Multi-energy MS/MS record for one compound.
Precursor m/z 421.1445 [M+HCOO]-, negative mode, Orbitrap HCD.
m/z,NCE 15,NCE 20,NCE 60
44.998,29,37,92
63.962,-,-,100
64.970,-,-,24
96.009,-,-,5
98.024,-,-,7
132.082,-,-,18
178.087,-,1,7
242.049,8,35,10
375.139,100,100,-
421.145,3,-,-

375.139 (C19H23N2O4S-) rules the low-energy spectrum, and 63.962 (O2S-) rules the high-energy one.
fragments	375.139 C19H23N2O4S-, 242.049 C10H12NO4S-, 132.082 C9H10N-, 64.970 HO2S-, 63.962 O2S-
formula	C19H24N2O4S
smiles	O=C(NCC(=O)N1CCCc2ccccc21)C1CC12CCS(=O)(=O)CC2
